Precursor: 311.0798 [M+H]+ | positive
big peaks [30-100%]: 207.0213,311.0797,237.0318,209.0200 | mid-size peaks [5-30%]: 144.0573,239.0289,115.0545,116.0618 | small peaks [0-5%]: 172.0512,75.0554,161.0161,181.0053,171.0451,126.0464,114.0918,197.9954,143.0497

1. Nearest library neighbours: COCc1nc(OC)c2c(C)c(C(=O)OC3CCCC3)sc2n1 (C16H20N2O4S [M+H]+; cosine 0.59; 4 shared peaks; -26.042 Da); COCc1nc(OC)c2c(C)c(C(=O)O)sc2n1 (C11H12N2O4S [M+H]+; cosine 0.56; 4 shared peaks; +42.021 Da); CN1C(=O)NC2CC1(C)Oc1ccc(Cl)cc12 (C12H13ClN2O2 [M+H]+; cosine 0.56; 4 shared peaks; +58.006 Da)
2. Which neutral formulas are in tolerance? C14H15ClN2O4 (+1.6 ppm), C14H15ClF4O (-7.2 ppm), C15H10N4O4 (+7.5 ppm); 65 CHNOPSFCl formulas within 10 ppm
3. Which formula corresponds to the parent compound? C14H15ClN2O4
4. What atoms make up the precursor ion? C14H16ClN2O4+
5. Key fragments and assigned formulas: 237.0318 C12H10ClO3+; 207.0213 C11H8ClO2+; 181.0053 C9H6ClO2+; 161.0161 C10H6Cl+; 75.0554 C2H7N2O+
6. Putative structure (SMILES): CN1C(=O)NC2c3cc(Cl)cc(O)c3OC13CCOCC23
7. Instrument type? Bruker timsTOF Pro 2
8. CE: stepped 20/40/60 eV
9. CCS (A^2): 168.2
